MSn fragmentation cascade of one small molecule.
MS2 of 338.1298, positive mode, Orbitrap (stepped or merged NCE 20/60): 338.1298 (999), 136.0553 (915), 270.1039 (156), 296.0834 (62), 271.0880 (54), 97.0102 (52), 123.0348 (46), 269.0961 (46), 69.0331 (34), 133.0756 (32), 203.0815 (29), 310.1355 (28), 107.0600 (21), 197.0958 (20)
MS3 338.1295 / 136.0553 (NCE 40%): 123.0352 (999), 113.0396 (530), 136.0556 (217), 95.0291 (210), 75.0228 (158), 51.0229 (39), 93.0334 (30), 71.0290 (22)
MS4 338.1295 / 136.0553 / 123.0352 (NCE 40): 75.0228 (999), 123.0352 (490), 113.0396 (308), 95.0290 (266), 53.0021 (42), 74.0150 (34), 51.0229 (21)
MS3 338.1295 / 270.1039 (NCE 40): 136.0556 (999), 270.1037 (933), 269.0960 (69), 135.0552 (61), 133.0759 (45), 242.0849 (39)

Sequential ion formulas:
C19H17FN3O2+, minus C4H4O gives C15H13FN3O+
Adduct: [M+H]+
Formula: C19H16FN3O2
Smiles: Cc1nc2ccc(NC(=O)C3CC3)cc2c(=O)n1-c1ccc(F)cc1
